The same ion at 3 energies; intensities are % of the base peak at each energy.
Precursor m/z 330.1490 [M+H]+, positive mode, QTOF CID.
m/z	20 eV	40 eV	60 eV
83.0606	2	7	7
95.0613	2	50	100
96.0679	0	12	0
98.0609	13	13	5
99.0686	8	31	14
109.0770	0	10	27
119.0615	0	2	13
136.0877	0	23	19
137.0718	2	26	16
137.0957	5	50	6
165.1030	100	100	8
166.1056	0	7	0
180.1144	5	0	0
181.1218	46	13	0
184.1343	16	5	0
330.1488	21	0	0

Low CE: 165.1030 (C9H13N2O+) most intense. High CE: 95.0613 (C5H7N2+) most intense.
For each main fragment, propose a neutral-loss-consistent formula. 165.1030 C9H13N2O+, 137.0718 C7H9N2O+, 136.0877 C7H10N3+, 119.0615 C7H7N2+, 109.0770 C6H9N2+, 99.0686 C5H9NO+, 98.0609 C5H8NO+, 95.0613 C5H7N2+
Molecular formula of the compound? C14H23N3O4S
Top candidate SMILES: Cn1cc(C2OCCCC2NS(=O)(=O)CC2CCCO2)cn1
